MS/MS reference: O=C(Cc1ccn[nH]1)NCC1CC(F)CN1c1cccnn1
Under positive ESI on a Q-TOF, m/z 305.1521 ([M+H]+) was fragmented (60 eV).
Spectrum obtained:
80.0503 7
81.0463 28
82.0662 6 C5H8N+
96.0565 3
109.0406 4 C5H5N2O+
119.0610 3
120.0577 9
132.0593 12
134.0725 5
160.0878 100
180.0941 41 C9H11FN3+
